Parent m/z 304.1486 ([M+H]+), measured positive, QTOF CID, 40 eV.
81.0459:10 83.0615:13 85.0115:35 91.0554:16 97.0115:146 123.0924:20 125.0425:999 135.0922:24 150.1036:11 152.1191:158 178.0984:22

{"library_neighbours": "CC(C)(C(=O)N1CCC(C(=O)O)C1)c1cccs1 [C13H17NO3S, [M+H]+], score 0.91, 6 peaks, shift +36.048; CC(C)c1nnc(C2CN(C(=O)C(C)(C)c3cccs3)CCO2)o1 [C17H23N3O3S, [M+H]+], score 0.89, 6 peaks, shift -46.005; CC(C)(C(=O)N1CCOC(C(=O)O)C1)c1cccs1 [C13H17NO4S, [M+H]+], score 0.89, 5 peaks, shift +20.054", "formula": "C16H21N3OS", "rdbe": "8", "smiles": "CC(C)(C(=O)N1CCCC(c2ccn[nH]2)C1)c1cccs1"}
